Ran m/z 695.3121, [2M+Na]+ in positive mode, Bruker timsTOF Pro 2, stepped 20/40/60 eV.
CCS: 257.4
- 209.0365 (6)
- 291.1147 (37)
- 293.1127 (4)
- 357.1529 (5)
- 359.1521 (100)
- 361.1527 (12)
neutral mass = 336.1620
formula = C16H24N4O2S
